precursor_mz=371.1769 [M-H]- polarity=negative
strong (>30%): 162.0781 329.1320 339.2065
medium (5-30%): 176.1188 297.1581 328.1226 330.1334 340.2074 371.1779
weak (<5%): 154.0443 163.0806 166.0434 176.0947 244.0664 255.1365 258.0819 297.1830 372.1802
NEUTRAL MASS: 372.1845
FORMULA: C17H24N8S
GROUPS: secondary amine; piperidine; pyrazole; pyrimidine
SMILES: Cc1nc(Sc2nnc(C3CCNCC3)n2C(C)C)c2cnn(C)c2n1
INSTRUMENT: Bruker timsTOF Pro 2
COLLISION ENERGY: 40 eV
CCS: 202.3
